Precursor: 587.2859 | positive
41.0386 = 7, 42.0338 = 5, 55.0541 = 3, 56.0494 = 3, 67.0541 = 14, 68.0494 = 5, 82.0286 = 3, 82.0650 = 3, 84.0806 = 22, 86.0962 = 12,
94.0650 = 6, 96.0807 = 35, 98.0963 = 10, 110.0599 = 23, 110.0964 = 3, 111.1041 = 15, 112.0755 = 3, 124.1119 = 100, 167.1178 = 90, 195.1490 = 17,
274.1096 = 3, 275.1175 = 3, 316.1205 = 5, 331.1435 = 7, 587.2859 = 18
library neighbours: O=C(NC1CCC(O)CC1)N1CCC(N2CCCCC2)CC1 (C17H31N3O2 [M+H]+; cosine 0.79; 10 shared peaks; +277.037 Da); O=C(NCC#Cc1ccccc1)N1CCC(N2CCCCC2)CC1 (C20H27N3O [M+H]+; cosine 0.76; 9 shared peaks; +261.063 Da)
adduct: [M+H]+
neutral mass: 586.2791
formula: C33H38N4O6
fragments: 195.1490 C11H19N2O+; 167.1178 C9H15N2O+; 124.1119 C8H14N+; 111.1041 C7H13N+; 110.0599 C6H8NO+; 96.0807 C6H10N+; 84.0806 C5H10N+; 67.0541 C5H7+
diagnostic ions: 84.0806 = tetrahydropyridinium (piperidine type)
np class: Alkaloids; Tryptophan alkaloids; Pyrroloquinoline alkaloids
smiles: c1cc2nc3c(c(CC)c2cc1OC(=O)N1CCC(N2CCCCC2)CC1)Cn1c-3cc2c(c1=O)COC(=O)C2(O)CC
name: irinotecan
reported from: Taiwanofungus camphoratus, Glycyrrhiza glabra
instrument: Orbitrap ID-X, MSn scans merged into one pseudo-MS2
collision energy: NCE 20/40/45/60 merged
